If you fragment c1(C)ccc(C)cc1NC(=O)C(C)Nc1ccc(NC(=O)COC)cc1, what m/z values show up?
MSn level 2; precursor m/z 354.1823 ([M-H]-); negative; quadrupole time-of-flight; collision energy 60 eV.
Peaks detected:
strong (> 30 %) at m/z 120.0826, 133.0399.
medium (5–30 %) at m/z 133.0765, 146.0614, 159.0665, 174.0903.
weak (≤ 5 %) at m/z 104.0410, 105.0448, 145.0522, 164.0746, 174.0943, 178.0738, 179.0834, 179.0931, 205.1008, 218.0684.
Ion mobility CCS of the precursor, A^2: 202.6
